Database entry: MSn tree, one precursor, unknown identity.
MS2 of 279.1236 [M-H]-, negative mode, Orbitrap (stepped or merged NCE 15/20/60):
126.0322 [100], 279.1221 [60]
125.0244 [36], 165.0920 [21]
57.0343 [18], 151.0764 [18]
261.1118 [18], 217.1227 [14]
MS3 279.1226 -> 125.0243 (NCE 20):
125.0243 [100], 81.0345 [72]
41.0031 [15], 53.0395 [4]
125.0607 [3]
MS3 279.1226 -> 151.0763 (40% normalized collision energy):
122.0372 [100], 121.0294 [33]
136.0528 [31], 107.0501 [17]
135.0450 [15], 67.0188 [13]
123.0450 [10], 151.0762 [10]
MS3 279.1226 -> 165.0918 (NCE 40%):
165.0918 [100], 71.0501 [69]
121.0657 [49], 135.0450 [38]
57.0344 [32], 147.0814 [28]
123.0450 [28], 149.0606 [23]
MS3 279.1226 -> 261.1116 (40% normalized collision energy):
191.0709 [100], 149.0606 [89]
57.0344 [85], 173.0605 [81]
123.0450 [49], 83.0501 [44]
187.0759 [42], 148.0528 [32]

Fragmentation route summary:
C15H19O5- -(H2O)-> C15H17O4-
1. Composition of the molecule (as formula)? C15H20O5
2. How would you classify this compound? Lipids and lipid-like molecules > Prenol lipids > Terpene lactones
3. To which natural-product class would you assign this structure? Terpenoids; Sesquiterpenoids
4. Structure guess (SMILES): CC1=C2CC3OC3(C)CCC3OC3(C)CC2(O)OC1=O
